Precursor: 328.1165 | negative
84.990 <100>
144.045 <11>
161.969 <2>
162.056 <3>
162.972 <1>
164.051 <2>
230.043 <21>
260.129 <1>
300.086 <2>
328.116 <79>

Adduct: [M-H]-
Candidate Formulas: C16H18F3NO3 (-0.3 ppm), C19H17F2NO2 (+3.2 ppm), C12H28NO3PS2 (-3.2 ppm), C19H20FNOS (-3.6 ppm), C12H20N5O4P (-4.6 ppm); 28 CHNOPSFCl formulas within 5 ppm
Formula: C16H18F3NO3
Smiles: O=C(NC1CCC12CCOCC2)c1cccc(OC(F)(F)F)c1
Instrument: Orbitrap ID-X
Collision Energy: NCE 20/45/60 merged
